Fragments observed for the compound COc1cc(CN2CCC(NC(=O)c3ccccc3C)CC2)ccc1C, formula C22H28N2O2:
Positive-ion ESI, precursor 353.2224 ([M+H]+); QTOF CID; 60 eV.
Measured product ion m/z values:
<MZ>135.0810 120.0573 119.0496 105.0702 103.0546 102.0464 91.0544 79.0547 77.0389</MZ>
<abundance>1.00 0.41 0.07 0.41 0.33 0.03 0.37 0.23 0.33</abundance>
<ann>"C9H11O+" "C8H8O+" "C8H7O+" "C8H9+" "C8H7+" "C8H6+" "C7H7+" "C6H7+" "C6H5+"</ann>
